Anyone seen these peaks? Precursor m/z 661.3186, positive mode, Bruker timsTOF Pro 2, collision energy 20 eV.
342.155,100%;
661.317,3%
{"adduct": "[2M+Na]+", "formula": "C15H21N5O3", "fragments": "342.155 C15H21N5NaO3+", "rdbe": "8"}
